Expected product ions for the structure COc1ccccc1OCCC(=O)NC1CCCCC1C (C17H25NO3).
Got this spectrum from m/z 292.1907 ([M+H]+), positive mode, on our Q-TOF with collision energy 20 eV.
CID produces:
72.046=6 C3H6NO+
97.102=11 C7H13+
114.129=24 C7H16N+
137.060=2 C8H9O2+
168.139=44 C10H18NO+
179.071=78 C10H11O3+
196.097=52 C10H14NO3+
292.191=100 C17H26NO3+
Ion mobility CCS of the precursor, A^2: 172.8
